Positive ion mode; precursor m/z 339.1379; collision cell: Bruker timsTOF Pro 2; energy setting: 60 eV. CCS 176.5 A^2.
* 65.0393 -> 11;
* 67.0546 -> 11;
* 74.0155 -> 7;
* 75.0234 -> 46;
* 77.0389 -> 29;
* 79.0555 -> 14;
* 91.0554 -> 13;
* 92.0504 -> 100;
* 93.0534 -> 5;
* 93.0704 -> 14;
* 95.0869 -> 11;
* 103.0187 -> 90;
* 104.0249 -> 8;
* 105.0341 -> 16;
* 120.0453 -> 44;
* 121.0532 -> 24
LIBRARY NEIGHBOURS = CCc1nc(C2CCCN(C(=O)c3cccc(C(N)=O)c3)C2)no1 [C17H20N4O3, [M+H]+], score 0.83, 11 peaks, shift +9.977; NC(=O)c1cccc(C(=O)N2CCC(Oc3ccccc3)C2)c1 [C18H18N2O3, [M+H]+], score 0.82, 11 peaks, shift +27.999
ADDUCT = [M+H]+
CANDIDATE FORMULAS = C16H20ClFN4O (-1.0 ppm), C16H22N2O4S (+1.8 ppm), C8H22Cl2F2N8 (-1.9 ppm), C19H19ClN4 (+2.4 ppm); 66 CHNOPSFCl formulas within 10 ppm
FORMULA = C16H22N2O4S
DIAGNOSTIC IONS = 105.0341 = benzoyl; 77.0389 = phenyl
SMILES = CC1N(S(=O)(=O)c2cccc(C(N)=O)c2)CCC12CCOCC2
